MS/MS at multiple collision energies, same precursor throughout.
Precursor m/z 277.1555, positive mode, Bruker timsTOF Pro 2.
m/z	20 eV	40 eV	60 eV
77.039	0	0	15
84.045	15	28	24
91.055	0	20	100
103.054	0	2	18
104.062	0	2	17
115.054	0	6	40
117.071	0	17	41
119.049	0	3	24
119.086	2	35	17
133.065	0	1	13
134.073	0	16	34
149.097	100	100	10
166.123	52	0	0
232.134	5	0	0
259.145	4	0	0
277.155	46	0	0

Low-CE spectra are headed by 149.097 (C10H13O+); high-CE spectra are headed by 91.055 (C7H7+).
Which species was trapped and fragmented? [M+H]+
Q: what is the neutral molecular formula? C15H20N2O3
Structure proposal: COc1cc(CCNC(=O)C2CCC(=O)N2)ccc1C
Proper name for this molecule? (2R)-N-[2-(3-methoxy-4-methylphenyl)ethyl]-5-oxopyrrolidine-2-carboxamide
